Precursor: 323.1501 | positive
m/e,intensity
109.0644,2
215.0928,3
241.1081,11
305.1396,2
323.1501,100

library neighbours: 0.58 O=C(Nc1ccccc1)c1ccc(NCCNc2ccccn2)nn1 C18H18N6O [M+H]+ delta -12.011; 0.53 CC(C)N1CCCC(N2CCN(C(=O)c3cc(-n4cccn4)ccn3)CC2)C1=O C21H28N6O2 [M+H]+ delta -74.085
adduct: [M+H]+
neutral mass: 322.1430
formula: C18H18N4O2
precursor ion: C18H19N4O2+
smiles: CC(Cc1ccco1)N1CC(O)=C(c2nc3ccccc3[nH]2)C1=N
instrument: Orbitrap ID-X
collision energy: NCE 20
